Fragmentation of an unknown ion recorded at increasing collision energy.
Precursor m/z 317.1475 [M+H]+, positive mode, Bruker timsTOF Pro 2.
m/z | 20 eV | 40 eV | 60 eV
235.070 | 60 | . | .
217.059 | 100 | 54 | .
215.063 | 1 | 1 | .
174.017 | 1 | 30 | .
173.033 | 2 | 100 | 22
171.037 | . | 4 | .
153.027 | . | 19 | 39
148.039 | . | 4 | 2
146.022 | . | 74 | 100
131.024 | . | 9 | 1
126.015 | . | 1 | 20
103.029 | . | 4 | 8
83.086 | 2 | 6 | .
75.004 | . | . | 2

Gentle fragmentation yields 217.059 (C9H8F3N2O+) as the main ion, while stronger fragmentation makes 146.022 (C6H3F3N+) the main ion.
fragments: 235.070 C9H10F3N2O2+, 217.059 C9H8F3N2O+, 174.017 C7H3F3NO+, 173.033 C7H4F3N2+, 146.022 C6H3F3N+, 126.015 C6H2F2N+
formula: C15H19F3N2O2
smiles: O=C(NCCOC1CCCCC1)c1ncccc1C(F)(F)F
name: N-[2-(cyclohexyloxy)ethyl]-3-(trifluoromethyl)pyridine-2-carboxamide
